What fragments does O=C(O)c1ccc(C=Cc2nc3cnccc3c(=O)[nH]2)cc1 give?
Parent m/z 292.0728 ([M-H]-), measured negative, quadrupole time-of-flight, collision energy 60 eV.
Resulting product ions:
{"Mz": [246.067, 128.050, 248.083, 218.072, 146.036, 170.036, 101.039, 233.059, 204.069, 172.050, 103.030, 118.041], "int": [100, 72, 52, 45, 30, 22, 19, 19, 15, 14, 11, 11], "annotation": ["C15H8N3O-", "", "C15H10N3O-", "C14H8N3-", "C7H4N3O-", "C9H4N3O-", "C8H5-", "", "", "C9H6N3O-", "", "C6H4N3-"]}
